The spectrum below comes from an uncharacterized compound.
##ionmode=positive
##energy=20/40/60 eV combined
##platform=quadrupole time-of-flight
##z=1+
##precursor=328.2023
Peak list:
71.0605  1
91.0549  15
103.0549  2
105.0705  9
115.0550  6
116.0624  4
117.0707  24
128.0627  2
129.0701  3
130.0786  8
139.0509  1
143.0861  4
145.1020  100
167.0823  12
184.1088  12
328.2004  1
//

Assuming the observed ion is [M+H]+, M is 328.2023 - 1.0073 = 327.1950 Da.
We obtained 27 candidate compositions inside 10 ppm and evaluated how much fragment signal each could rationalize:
C12H25N9S -1.0 ppm, 94%
C19H25N3O2 +1.1 ppm, 100%
C16H26FN3O3 -2.4 ppm, 94%
C14H26ClN7 +3.7 ppm, 93%
Fragment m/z 139.0509 (C6H7N2O2+) is derivable from C19H25N3O2 only; C12H25N9S lacks the atoms for it.
Formula C19H25N3O2 matches the most product ion signal (+1.1 ppm, 9 rings plus double bonds).
Given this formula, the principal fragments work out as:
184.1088 C8H14N3O2+, loss of C11H12
167.0823 C8H11N2O2+, loss of C11H15N
145.1020 C11H13+, loss of C8H13N3O2
130.0786 C10H10+, loss of C9H16N3O2
117.0707 C9H9+, loss of C10H17N3O2
105.0705 C8H9+, loss of C11H17N3O2
91.0549 C7H7+, loss of C12H19N3O2; benzyl/tropylium
Substructures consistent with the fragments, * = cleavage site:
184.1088 *NC(=O)CCCc1nc(CC)no1
167.0823 *C(=O)CCCc1nc(CC)no1
145.1020 *C1CCCCc2ccccc21
130.0786 *CCCCc1ccccc1*
The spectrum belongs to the C19H25N3O2 compound CCc1noc(CCCC(=O)NC2CCCCc3ccccc32)n1.
